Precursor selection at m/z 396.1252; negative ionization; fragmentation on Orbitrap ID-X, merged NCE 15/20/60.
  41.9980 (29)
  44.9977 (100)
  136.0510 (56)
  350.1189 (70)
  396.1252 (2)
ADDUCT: [M+HCOO]-
CANDIDATE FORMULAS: C12H20F2N5O3P (-0.5 ppm), C16H19ClFN5O (+2.2 ppm), C14H15F2N7O2 (+4.2 ppm); 37 CHNOPSFCl formulas within 5 ppm
FORMULA: C16H19ClFN5O
FRAGMENTS: 350.1189 C16H18ClFN5O-, 136.0510 C6H6N3O-, 41.9980 CNO-
SMILES: Cc1cc(CNC(=O)N2CCN(c3ccc(F)cc3Cl)CC2)n[nH]1
